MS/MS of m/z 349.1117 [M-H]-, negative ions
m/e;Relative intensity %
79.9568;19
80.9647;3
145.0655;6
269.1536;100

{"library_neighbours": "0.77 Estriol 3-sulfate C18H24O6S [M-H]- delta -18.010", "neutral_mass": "350.1188", "formula": "C18H22O5S", "precursor_ion": "C18H21O5S-", "np_class": "Terpenoids / Steroids", "smiles": "CC12CCC3c4ccc(OS(=O)(=O)O)cc4CCC3C1CCC2=O", "name": "Estrone sulfate", "instrument": "Orbitrap ID-X", "collision_energy": "NCE 60"}
